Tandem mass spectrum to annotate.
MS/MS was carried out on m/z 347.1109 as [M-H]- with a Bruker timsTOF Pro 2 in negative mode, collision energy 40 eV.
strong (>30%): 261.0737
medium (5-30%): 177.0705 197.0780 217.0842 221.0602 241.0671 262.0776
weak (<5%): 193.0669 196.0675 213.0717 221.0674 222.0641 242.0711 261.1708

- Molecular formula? C19H18F2O4
- Unsaturation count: 10
- Proposed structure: CC(C)(Oc1cc2c(cc1-c1cccc(C(F)F)c1)CCO2)C(=O)O
